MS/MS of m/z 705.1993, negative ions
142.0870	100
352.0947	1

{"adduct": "[2M-H]-", "neutral_mass": "353.1030", "formula": "C17H20ClNO5", "groups": "carboxylic acid, amide, benzene ring, piperidine, aryl chloride", "smiles": "CC1CCC(C(=O)O)CN1C(=O)Cc1cc(Cl)c2c(c1)OCCO2", "instrument": "Bruker timsTOF Pro 2", "collision_energy": "60 eV", "ccs": "244.7"}
